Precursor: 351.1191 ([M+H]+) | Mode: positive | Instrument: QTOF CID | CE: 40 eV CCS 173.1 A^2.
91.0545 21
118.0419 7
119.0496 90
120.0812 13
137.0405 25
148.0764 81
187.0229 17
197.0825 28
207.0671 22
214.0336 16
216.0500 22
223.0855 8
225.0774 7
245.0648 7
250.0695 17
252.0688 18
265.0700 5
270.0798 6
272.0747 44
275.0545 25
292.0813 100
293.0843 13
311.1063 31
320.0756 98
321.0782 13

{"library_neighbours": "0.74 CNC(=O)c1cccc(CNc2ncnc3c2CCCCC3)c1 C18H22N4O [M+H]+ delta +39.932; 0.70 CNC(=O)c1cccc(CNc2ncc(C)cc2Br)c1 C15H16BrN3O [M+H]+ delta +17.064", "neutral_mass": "350.1103", "candidate_formulas": "C9H24ClN4O6P (-1.1 ppm), C9H15F5N6O3 (-2.2 ppm), C12H22F3O6P (+3.5 ppm), C15H13F3N6O (+4.4 ppm); 104 CHNOPSFCl formulas within 10 ppm", "formula": "C15H13F3N6O", "fragments": "320.0756 C14H9F3N5O+; 292.0813 C13H9F3N5+; 119.0496 C8H7O+", "rdbe": "11", "groups": "amide; benzene ring; imidazole; pyrimidine; trifluoromethyl", "smiles": "CNC(=O)c1cccc(CNc2nc(C(F)(F)F)nc3[nH]cnc23)c1", "name": "N-methyl-3-({[2-(trifluoromethyl)-9H-purin-6-yl]amino}methyl)benzamide"}
